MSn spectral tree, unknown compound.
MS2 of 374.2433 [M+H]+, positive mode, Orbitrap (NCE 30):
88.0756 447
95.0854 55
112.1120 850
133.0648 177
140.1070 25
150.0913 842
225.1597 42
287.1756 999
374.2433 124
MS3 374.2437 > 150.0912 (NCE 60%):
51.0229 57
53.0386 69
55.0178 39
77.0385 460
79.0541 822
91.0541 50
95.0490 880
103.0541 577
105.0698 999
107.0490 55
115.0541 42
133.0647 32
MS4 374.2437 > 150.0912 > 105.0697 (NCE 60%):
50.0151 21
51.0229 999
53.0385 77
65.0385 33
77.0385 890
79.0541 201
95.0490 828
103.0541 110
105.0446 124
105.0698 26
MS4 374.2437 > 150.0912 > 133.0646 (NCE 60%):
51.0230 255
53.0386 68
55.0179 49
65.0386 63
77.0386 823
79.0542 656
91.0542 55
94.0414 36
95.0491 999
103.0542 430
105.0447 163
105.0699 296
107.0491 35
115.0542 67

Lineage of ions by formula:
C21H32N3O3+ -(C12H20N2O2)-> C9H12NO+ -(CH3NO)-> C8H9+
C21H32N3O3+ -(C12H20N2O2)-> C9H12NO+ -(H3N)-> C9H9O+
Q: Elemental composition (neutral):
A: C21H31N3O3
Q: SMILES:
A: C1CCCCC1(CNC(=O)NC1COc2ccccc2C1)N1CCOCC1
